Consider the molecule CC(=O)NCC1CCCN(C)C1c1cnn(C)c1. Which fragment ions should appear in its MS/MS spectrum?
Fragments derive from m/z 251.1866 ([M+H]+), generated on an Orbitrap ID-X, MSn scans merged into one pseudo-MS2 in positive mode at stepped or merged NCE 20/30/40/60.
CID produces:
44.049:17[C2H6N+] 67.054:9[C5H7+] 94.065:13[C6H8N+] 95.060:36[C5H7N2+] 108.081:12[C7H10N+] 110.096:14[C7H12N+] 119.060:12[C7H7N2+] 133.076:9[C8H9N2+] 135.092:91[C8H11N2+] 146.084:10[C9H10N2+] 149.107:75[C9H13N2+] 161.107:100[C10H13N2+] 178.134:82[C10H16N3+] 192.150:21[C11H18N3+] 220.145:80[C12H18N3O+] 251.187:35[C13H23N4O+]
